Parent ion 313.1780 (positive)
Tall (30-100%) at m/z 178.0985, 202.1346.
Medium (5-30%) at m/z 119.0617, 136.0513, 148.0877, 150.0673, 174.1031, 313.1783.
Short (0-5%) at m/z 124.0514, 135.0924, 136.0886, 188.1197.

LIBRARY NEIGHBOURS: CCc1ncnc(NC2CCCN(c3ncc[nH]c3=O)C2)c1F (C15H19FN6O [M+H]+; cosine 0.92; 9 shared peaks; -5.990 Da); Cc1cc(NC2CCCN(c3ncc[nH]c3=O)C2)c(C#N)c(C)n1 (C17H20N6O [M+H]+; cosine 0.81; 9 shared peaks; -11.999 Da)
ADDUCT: [M+H]+
CANDIDATE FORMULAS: C14H29ClO5 (+1.2 ppm), C8H22ClFN10 (+1.8 ppm), C16H20N6O (+2.8 ppm), C15H27F3OS (-8.8 ppm); 31 CHNOPSFCl formulas within 10 ppm
FORMULA: C16H20N6O
SMILES: O=c1[nH]ccnc1N1CCCC(Nc2ccnc(C3CC3)n2)C1
NAME: 3-{3-[(2-cyclopropylpyrimidin-4-yl)amino]piperidin-1-yl}-1,2-dihydropyrazin-2-one
INSTRUMENT: Bruker timsTOF Pro 2
COLLISION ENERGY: 40 eV
CCS: 172.3
